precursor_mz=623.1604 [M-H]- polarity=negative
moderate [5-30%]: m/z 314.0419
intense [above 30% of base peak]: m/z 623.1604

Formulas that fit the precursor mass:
C21H35ClF2N4O11S (-0.5 ppm), C23H36Cl2F2N2O11 (+2.0 ppm), C28H32O16 (-2.2 ppm); 522 CHNOPSFCl formulas within 5 ppm
Anyone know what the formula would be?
C28H32O16
Superclass/class:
Phenylpropanoids and polyketides > Flavonoids > Flavonoid glycosides
NP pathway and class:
Shikimates and Phenylpropanoids > Flavonoids > Flavonols
Functional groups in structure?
phenol; alcohol; methoxy; glycoside; benzene ring
Report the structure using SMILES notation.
COc1cc(-c2oc3cc(O)cc(O)c3c(=O)c2OC2OC(CO)C(O)C(O)C2OC2OC(C)C(O)C(O)C2O)ccc1O
Chemical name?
Isorhamnetin 3-neohesperidoside
Has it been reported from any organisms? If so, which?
Calendula officinalis, Zea mays
Instrument:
Orbitrap ID-X
Which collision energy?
NCE 20%
